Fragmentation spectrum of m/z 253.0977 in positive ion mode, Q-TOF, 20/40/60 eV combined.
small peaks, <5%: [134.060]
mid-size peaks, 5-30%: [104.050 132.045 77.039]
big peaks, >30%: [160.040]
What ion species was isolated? [M+H]+
Which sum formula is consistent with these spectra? C15H12N2O2
Detected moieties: amide; aniline nitrogen; benzene ring; furan
Best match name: 3-amino-N-phenyl-1-benzofuran-2-carboxamide
Inferred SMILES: Nc1c(C(=O)Nc2ccccc2)oc2ccccc12
